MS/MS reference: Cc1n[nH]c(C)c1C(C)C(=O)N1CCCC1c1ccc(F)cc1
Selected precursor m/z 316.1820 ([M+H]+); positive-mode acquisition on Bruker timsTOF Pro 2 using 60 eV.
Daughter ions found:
strong (>30%): 123.0926 109.0457
medium (5-30%): 82.0655 68.0500 83.0732 134.0537 67.0420 128.0628 133.0457
weak (<5%): 80.0498 95.0614 83.0298 149.0772 97.0771 129.0696 127.0546
CCS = 178.6
